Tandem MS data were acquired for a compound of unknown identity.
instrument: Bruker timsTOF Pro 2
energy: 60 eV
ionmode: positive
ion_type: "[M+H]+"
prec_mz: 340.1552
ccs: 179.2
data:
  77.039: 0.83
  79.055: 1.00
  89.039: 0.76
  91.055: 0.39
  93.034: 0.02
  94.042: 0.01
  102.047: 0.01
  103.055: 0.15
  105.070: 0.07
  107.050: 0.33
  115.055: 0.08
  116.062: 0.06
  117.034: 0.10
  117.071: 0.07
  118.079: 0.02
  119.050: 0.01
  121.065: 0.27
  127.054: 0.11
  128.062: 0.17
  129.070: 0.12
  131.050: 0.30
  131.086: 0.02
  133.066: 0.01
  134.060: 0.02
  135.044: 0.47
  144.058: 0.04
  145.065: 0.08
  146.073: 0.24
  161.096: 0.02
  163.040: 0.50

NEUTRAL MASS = 339.1471
FORMULA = C20H21NO4
GROUPS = carboxylic acid; amide; methoxy; benzene ring; pyrrolidine
SMILES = COc1cccc(C2CCCN2C(=O)c2cccc(CC(=O)O)c2)c1
